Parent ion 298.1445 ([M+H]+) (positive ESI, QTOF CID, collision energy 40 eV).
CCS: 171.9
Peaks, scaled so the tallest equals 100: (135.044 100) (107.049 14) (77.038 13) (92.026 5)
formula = C18H19NO3
smiles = c1cccc(C2CN(C(=O)c3ccc(OC)cc3)CCO2)c1
name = 4-(4-methoxybenzoyl)-2-phenylmorpholine
